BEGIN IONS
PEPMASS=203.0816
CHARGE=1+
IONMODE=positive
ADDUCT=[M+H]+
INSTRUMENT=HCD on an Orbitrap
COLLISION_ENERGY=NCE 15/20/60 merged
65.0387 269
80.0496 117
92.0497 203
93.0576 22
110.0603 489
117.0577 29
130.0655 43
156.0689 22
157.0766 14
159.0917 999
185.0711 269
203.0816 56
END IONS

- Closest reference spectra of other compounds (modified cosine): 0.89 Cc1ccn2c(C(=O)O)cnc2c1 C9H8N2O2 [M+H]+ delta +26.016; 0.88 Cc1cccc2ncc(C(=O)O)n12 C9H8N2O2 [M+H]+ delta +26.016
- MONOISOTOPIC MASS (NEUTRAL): 202.0742
- Which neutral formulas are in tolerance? C11H10N2O2 (+0.5 ppm), C8H14ClF3 (+3.5 ppm), C6H13F3N2S (-4.1 ppm), C6H11ClN6 (+4.7 ppm)
- Neutral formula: C11H10N2O2
- Label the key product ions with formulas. 185.0711 C11H9N2O+; 159.0917 C10H11N2+; 110.0603 C6H8NO+; 92.0497 C6H6N+; 65.0387 C5H5+
- What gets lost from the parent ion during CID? H2O (water) to 185.0711, CO2 (carbon dioxide) to 159.0917
- SMILES: O=C(O)c1cccn1Cc1ccccn1
